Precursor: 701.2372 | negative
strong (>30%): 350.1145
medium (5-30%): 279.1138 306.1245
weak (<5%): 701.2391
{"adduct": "[2M-H]-", "formula": "C19H17N3O4", "precursor_ion": "C38H33N6O8-", "fragments": "350.1145 C19H16N3O4-; 306.1245 C18H16N3O2-", "name": "2-methoxy-5-({[4-(1H-pyrazol-1-yl)phenyl]formamido}methyl)benzoic acid", "smiles": "COc1ccc(CNC(=O)c2ccc(-n3cccn3)cc2)cc1C(=O)O", "instrument": "Bruker timsTOF Pro 2", "collision_energy": "20 eV", "ccs": "259.4"}
